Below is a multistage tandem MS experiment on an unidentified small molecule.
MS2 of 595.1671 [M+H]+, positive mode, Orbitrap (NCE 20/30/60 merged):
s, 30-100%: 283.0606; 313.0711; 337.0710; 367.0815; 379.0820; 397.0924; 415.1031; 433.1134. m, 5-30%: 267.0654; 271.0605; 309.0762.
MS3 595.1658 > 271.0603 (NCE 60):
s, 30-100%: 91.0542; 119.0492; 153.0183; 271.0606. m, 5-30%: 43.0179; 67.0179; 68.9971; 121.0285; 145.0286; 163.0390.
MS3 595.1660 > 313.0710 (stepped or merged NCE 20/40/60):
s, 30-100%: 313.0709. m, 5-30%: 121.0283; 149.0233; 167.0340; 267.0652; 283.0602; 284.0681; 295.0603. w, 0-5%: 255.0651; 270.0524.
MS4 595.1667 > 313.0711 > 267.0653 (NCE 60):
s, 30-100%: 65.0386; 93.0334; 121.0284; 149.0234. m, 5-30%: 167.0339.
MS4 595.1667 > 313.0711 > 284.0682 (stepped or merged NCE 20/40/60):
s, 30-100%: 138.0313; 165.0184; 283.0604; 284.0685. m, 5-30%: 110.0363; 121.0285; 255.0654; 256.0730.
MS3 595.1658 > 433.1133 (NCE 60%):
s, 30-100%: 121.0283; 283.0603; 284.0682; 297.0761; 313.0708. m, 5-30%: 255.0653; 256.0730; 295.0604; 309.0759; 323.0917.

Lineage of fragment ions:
C27H31O15+ -(C12H20O10)-> C15H11O5+
C27H31O15+ -(C10H18O9)-> C17H13O6+ -(CH2O2)-> C16H11O4+
C27H31O15+ -(C10H18O9)-> C17H13O6+ -(CHO)-> C16H12O5+
C27H31O15+ -(C6H10O5)-> C21H21O10+
Which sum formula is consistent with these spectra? C27H30O15. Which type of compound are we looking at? Flavonoids / Flavonoid glycosides. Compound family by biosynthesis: Shikimates and Phenylpropanoids; Flavonoids. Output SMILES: O=c1cc(-c2ccc(O)cc2)oc2c(C3OC(CO)C(O)C(O)C3OC3OC(CO)C(O)C(O)C3O)c(O)cc(O)c12.
